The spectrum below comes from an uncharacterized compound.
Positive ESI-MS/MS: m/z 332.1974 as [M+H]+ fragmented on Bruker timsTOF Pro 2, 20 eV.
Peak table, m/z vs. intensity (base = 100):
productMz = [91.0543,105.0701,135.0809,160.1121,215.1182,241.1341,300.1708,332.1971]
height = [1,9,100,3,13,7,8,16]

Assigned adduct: [M+H]+. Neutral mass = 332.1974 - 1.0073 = 331.1901 Da.
At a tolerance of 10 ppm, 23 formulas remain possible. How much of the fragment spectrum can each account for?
C18H25N3O3 +1.6 ppm, 100%
C12H26N7O2P +4.7 ppm, 100%
C11H22FN9O2 +6.3 ppm, 94%
C14H21N9O +9.7 ppm, 89%
Result: C18H25N3O3 (+1.6 ppm, RDBE 8). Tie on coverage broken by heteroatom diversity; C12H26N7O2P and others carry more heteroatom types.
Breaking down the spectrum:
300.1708 C17H22N3O2+, loss of methanol (CH4O)
241.1341 C15H17N2O+, loss of C3H9NO2
135.0809 C9H11O+, loss of C9H15N3O2
105.0701 C8H9+, loss of C10H17N3O3
Candidate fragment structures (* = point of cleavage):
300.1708 *Cc1ccc(CNC2COCC2Oc2cnn(CC)c2)cc1
135.0809 *Cc1ccc(COC)cc1
105.0701 *Cc1ccc(C*)cc1
Best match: CCn1cc(OC2COCC2NCc2ccc(COC)cc2)cn1 [C18H25N3O3]
